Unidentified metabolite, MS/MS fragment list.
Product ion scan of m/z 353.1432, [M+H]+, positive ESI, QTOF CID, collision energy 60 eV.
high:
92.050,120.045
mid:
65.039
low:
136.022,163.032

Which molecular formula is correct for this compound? C19H20N4OS
Deduced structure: Cc1cnccc1C(=O)Nc1nc2ccc(CN(C)C3CC3)cc2s1
